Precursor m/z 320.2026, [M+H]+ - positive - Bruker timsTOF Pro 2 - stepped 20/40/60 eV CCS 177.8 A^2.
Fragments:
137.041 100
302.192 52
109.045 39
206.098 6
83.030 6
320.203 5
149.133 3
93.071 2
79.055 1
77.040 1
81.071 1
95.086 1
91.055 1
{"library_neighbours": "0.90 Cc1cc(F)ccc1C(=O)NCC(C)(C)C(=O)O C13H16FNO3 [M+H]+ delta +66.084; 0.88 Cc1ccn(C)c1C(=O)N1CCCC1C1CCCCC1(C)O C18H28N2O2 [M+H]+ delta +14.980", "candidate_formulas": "C19H26FNO2 (+1.8 ppm), C19H29NOS (-5.2 ppm), C22H25NO (+5.4 ppm), C14H26F5NO (+5.9 ppm), C17H25F4N (+9.4 ppm); 14 CHNOPSFCl formulas within 10 ppm", "formula": "C19H26FNO2", "fragments": "302.192 C19H25FNO+; 206.098 C12H13FNO+; 137.041 C8H6FO+; 109.045 C7H6F+", "neutral_losses": "H2O (water) to 302.192", "smiles": "Cc1ccc(C(=O)N2CCCC2C2CC(C)CCC2O)cc1F"}
